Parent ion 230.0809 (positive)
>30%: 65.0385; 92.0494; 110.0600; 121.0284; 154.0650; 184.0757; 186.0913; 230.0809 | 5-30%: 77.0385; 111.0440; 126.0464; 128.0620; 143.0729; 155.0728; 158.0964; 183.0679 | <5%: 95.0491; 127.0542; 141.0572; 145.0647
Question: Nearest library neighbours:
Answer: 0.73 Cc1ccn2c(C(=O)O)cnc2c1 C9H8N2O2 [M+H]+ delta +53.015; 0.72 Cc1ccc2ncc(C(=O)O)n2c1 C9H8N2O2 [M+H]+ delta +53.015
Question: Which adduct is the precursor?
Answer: [M+H]+
Question: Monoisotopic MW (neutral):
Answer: 229.0739
Question: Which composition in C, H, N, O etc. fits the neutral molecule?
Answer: C13H11NO3
Question: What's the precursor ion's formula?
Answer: C13H12NO3+
Question: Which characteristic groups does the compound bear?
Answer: carboxylic acid, benzene ring, pyridine
Question: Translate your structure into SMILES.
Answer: Cc1cccnc1Oc1ccc(C(=O)O)cc1
Question: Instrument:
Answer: Orbitrap ID-X, MSn scans merged into one pseudo-MS2
Question: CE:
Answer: stepped or merged NCE 20/40/45/60
